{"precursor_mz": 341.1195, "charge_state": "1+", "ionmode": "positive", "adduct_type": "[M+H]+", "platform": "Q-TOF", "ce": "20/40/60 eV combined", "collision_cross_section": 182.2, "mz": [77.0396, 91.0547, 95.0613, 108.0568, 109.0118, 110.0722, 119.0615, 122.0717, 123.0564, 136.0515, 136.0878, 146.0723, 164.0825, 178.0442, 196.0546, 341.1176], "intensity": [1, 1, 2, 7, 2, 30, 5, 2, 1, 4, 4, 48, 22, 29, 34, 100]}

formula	C16H16N6OS
smiles	C1CC(Sc2ncn(-c3ccccc3)n2)C(=O)N1c1cnn(C)c1
